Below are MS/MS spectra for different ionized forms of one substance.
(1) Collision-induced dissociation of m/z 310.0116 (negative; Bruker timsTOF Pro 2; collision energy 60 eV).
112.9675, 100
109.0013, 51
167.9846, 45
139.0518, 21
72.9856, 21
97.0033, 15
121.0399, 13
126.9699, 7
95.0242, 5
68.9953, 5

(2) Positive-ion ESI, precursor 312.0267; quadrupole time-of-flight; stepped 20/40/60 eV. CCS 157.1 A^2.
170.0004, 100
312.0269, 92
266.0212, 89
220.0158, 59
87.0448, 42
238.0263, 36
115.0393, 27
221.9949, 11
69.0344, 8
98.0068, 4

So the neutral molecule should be 311.0189 from 310.0116 as [M-H]-, 311.0194 from 312.0267 as [M+H]+.
{"formula": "C9H8F3N3O4S", "fragments": "from the [M-H]- precursor, 167.9846 C3HF3N3S-, 68.9953 CF3-", "smiles": "O=C(O)C1CCC(C(=O)Nc2nnc(C(F)(F)F)s2)O1"}
